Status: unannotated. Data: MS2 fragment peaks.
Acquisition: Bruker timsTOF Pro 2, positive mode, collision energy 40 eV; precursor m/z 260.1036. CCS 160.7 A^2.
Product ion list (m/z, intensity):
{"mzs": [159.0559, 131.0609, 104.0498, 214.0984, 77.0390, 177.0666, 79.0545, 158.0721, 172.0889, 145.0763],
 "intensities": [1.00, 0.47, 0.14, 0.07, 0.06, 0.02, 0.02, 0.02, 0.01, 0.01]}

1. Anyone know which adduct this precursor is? [M+H]+
2. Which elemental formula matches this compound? C13H13N3O3
3. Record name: 1-{7-methylimidazo[1,2-a]pyridine-2-amido}cyclopropane-1-carboxylic acid
4. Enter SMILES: O=C(NC1(C(=O)O)CC1)c1cn2ccc(C)cc2n1
